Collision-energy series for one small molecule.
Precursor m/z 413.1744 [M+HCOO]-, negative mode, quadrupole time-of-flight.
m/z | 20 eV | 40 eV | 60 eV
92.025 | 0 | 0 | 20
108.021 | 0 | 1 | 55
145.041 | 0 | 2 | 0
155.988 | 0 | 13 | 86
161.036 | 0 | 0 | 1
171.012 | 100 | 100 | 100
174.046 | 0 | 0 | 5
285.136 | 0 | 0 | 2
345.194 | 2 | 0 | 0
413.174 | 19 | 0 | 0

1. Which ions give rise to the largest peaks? 171.012 C7H7O3S-, 155.988 C6H4O3S-, 108.021 C6H4O2-, 92.025 C6H4O-
2. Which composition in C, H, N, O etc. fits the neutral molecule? C18H28N2O4S
3. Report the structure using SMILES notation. CC1CCCN(C(=O)CCCOc2ccc(S(C)(=O)=O)cc2)C1CN
4. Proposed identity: 1-[2-(aminomethyl)-3-methylpiperidin-1-yl]-4-(4-methanesulfonylphenoxy)butan-1-one
